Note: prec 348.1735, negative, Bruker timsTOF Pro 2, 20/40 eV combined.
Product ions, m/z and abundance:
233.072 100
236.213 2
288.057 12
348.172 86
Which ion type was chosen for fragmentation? [M-H]-. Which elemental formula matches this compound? C18H24FN3O3. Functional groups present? lactam; alcohol; urea; benzene ring; piperidine; aryl fluoride. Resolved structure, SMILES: O=C(NC1CCCN(c2cccc(F)c2)C1=O)N1CCCC(CO)C1.
